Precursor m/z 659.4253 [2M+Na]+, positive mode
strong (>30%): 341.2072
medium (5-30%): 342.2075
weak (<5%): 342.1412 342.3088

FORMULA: C16H26N6O
INSTRUMENT: Bruker timsTOF Pro 2
COLLISION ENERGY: stepped 20/40/60 eV
CCS: 256.9
